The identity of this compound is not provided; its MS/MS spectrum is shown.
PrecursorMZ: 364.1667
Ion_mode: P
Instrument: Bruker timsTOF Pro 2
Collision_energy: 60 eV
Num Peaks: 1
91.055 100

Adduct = [M+H]+
Neutral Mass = 363.1583
Precursor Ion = C21H22N3O3+
Fragments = 91.055 C7H7+
Diagnostic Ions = 91.055 = benzyl/tropylium
Formula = C21H21N3O3
Rdbe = 13
Groups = ester; amide; methoxy; benzene ring; pyrazole
Smiles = COC(=O)C(Cc1ccccc1)NC(=O)c1cnn(Cc2ccccc2)c1
